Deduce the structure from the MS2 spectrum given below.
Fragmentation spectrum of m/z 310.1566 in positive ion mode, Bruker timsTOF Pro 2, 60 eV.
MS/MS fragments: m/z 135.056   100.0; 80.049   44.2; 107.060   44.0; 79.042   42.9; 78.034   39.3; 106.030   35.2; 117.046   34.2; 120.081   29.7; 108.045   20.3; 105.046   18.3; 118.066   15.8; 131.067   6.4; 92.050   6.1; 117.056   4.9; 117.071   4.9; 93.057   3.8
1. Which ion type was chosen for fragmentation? [M+H-H2O]+
2. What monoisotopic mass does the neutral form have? 327.1583
3. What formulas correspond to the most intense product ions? 135.056 C7H7N2O+, 120.081 C8H10N+, 118.066 C8H8N+, 117.071 C9H9+, 117.046 C7H5N2+, 107.060 C6H7N2+, 106.030 C6H4NO+, 105.046 C6H5N2+
4. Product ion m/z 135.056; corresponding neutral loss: C11H13NO
5. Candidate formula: C18H21N3O3
6. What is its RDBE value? 10
7. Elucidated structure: Cc1ccccc1CN(C)C(=O)Cn1cnc2c(c1=O)COCC2
